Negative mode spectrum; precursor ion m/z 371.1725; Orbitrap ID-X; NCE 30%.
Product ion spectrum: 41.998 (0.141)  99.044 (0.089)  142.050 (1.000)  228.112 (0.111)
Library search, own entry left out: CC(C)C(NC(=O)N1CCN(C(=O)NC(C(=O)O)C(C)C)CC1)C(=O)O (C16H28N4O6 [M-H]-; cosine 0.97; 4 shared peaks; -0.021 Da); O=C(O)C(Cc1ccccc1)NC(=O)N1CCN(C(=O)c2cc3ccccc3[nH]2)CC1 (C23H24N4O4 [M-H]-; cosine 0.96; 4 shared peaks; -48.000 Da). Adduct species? [M-H]-. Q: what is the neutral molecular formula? C19H24N4O4. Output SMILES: CC(C)C(NC(=O)N1CCN(C(=O)c2cc3ccccc3[nH]2)CC1)C(=O)O.
